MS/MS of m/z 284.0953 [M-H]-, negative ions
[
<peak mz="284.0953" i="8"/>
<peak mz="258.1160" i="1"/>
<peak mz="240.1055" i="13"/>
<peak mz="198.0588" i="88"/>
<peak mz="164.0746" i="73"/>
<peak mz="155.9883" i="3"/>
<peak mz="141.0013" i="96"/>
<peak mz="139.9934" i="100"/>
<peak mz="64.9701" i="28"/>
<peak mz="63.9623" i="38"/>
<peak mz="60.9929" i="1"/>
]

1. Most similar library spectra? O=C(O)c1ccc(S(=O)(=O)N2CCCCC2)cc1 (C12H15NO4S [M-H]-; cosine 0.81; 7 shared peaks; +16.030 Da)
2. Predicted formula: C13H19NO4S
3. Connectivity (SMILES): CCCN(CCC)S(=O)(=O)c1ccc(C(=O)O)cc1
4. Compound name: probenecid
5. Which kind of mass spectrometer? Orbitrap ID-X
6. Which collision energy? NCE 30
